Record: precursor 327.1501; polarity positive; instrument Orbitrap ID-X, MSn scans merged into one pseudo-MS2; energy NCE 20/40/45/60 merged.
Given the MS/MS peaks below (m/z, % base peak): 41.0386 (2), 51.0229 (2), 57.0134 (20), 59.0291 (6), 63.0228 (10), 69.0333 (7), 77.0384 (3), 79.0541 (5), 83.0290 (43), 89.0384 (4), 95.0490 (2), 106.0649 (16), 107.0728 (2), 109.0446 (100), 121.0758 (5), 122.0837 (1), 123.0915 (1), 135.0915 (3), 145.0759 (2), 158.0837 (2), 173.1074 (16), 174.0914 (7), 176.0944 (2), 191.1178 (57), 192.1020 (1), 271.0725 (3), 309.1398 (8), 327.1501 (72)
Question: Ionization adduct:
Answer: [M+H]+
Question: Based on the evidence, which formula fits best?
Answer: C19H19FN2O2
Question: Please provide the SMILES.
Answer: Cc1ccc(NC(=O)Cc2ccc(F)cc2)cc1N1CCCC1=O
